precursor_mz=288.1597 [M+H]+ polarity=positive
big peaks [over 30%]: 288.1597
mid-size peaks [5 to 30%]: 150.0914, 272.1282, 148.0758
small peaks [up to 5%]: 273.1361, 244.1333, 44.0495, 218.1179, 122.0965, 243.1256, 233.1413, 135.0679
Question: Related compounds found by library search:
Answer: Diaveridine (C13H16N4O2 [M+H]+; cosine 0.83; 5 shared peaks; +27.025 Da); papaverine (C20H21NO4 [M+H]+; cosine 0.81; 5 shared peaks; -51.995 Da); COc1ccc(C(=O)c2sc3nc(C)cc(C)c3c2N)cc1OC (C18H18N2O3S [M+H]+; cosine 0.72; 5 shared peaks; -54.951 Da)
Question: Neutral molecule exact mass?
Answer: 287.1521
Question: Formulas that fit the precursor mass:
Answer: C17H21NO3 (+1.0 ppm), C7H19F2N7O3 (+2.4 ppm), C14H22FNO4 (-3.0 ppm); 10 CHNOPSFCl formulas within 5 ppm
Question: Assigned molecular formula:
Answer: C17H21NO3
Question: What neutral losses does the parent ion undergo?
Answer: CH3 (a methyl radical) to 273.1361
Question: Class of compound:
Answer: Pyrrolidines / Phenylpyrrolidines
Question: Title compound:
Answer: D7-Mesembrenone
Question: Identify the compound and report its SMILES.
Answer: COc1ccc(C23CCC(=O)C=C2N(C)CC3)cc1OC
Question: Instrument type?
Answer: Orbitrap ID-X
Question: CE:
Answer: merged NCE 20/45/60
